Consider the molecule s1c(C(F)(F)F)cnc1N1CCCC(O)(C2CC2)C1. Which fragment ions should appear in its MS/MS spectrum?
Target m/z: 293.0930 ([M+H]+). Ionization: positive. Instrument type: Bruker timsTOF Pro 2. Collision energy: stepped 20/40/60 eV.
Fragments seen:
77.039 | 7% [C6H5+]; 79.055 | 11% [C6H7+]; 91.055 | 5%; 126.983 | 5%; 153.994 | 9% [C4H3F3NS+]; 169.005 | 4% [C4H4F3N2S+]; 181.005 | 27% [C5H4F3N2S+]; 217.018 | 5%; 218.018 | 4%; 219.020 | 5% [C8H6F3N2S+]; 221.036 | 6% [C8H8F3N2S+]; 233.036 | 7% [C9H8F3N2S+]; 234.042 | 6% [C9H9F3N2S+]; 247.052 | 4% [C10H10F3N2S+]; 275.083 | 100% [C12H14F3N2S+]; 277.079 | 5%
